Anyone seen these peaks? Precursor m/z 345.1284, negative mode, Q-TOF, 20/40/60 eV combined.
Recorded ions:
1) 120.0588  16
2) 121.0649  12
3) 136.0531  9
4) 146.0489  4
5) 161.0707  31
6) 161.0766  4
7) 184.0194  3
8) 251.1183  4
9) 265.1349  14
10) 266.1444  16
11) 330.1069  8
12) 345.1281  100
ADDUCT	[M-H]-
FORMULA	C18H22N2O3S
GROUPS	methoxy, tertiary amine, aniline nitrogen, sulfonamide, benzene ring
SMILES	COc1c(C)cc(S(=O)(=O)Nc2cccc3c2CN(C)C3)cc1C
